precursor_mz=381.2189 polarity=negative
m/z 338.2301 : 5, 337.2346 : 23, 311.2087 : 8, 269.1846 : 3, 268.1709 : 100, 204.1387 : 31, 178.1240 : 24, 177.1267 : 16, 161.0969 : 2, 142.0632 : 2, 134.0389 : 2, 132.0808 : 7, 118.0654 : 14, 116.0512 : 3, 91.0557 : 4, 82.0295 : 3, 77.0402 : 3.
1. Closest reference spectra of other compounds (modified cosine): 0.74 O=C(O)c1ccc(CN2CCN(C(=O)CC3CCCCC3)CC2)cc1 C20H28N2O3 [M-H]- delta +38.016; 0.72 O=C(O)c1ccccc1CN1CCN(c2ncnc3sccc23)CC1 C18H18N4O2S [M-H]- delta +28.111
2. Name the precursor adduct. [M-H]-
3. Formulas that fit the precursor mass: C23H30N2O3 (+1.4 ppm), C18H39ClN2S2 (+4.9 ppm), C16H27FN8O2 (+5.4 ppm); 48 CHNOPSFCl formulas within 10 ppm
4. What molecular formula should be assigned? C23H30N2O3
5. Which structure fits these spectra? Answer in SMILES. C(=O)(N1CCN(Cc2ccc(C(=O)O)cc2)CC1)C12CC3CC(CC(C3)C1)C2
6. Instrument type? Bruker timsTOF Pro 2
7. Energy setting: 60 eV
8. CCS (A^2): 217.1
